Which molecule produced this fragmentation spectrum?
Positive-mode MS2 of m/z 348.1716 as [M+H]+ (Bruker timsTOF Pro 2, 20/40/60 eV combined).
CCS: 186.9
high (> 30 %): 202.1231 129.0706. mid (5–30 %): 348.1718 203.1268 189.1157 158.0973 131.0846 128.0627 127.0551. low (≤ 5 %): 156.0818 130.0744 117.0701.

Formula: C21H21N3O2
Name: 4'-[(3-phenyl-1,2,4-oxadiazol-5-yl)methyl]-2,3-dihydrospiro[indene-1,2'-morpholine]
Smiles: c1(-c2noc(CN3CCOC4(CCc5ccccc54)C3)n2)ccccc1
